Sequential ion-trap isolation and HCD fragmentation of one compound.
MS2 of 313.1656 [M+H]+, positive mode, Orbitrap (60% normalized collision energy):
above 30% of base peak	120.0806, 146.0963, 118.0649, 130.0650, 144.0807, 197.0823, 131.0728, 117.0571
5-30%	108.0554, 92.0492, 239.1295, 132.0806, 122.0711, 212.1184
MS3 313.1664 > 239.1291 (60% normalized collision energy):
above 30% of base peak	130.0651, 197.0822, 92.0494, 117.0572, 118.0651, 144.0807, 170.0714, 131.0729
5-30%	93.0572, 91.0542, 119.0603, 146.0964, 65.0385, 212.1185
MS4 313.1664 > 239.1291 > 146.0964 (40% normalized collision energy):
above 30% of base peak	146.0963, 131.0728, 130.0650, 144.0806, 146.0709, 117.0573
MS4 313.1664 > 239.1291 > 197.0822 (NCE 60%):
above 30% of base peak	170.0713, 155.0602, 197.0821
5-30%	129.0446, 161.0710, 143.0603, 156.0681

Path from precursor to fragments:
C17H21N4O2+ -(C3H6O2)-> C14H15N4+ -(C4H3N3)-> C10H12N+
C17H21N4O2+ -(C3H6O2)-> C14H15N4+ -(C3H6)-> C11H9N4+
Empirical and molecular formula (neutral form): C17H20N4O2. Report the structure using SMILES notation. CCOC(=O)c1nccc(N2CCCC(c3ccncc3)C2)n1.
